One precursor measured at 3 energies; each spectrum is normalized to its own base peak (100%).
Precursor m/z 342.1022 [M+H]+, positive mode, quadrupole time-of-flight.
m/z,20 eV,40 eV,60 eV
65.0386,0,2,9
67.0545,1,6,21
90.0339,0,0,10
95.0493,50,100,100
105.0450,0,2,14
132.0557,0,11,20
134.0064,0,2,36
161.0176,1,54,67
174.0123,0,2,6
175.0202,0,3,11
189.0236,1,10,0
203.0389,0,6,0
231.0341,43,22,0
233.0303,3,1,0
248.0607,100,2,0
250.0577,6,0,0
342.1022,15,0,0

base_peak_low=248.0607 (C10H10N5OS+); base_peak_high=95.0493 (C6H7O+)
{"fragments": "248.0607 C10H10N5OS+, 231.0341 C10H7N4OS+, 189.0236 C8H5N4S+, 95.0493 C6H7O+, 67.0545 C5H7+", "formula": "C16H15N5O2S", "smiles": "CC(NC(=O)CSc1nnc2[nH]c3ccccc3n12)c1ccco1"}
